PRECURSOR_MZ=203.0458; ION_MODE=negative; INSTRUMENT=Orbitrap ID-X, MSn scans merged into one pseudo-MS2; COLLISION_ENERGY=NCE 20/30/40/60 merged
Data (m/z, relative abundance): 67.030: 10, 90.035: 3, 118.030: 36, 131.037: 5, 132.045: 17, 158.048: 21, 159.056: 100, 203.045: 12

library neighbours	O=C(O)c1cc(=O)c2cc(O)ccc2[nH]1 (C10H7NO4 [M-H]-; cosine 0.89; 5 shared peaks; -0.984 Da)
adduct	[M-H]-
formula	C10H8N2O3
fragments	159.056 C9H7N2O-, 158.048 C9H6N2O-, 67.030 C3H3N2-
smiles	O=C(O)c1cc(-n2ccnc2)ccc1O
